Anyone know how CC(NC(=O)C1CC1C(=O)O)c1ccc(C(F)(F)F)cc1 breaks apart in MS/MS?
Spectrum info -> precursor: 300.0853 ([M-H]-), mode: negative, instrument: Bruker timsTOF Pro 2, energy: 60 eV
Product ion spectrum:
+++ [30-100%] | 145.0266 [C7H4F3-]
++ [5-30%] | 84.0443 [C4H6NO-]; 102.0339
+ [0-5%] | 83.0492 [C5H7O-]; 110.0586; 125.0215; 152.0322 [C8H4F2N-]
CCS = 178.6
